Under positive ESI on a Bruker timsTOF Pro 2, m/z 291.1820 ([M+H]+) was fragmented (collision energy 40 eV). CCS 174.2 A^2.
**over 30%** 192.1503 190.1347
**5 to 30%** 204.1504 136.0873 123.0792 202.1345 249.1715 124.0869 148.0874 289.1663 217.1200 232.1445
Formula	C15H22N4O2
Fragments	249.1715 C13H21N4O+; 232.1445 C13H18N3O+; 204.1504 C12H18N3+; 202.1345 C12H16N3+; 192.1503 C11H18N3+; 190.1347 C11H16N3+; 148.0874 C8H10N3+; 136.0873 C7H10N3+
Neutral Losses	C2H2O (ketene) to 249.1715
Smiles	CC(=O)NCC(=O)Nc1cnc(N2CCCCC2)c(C)c1
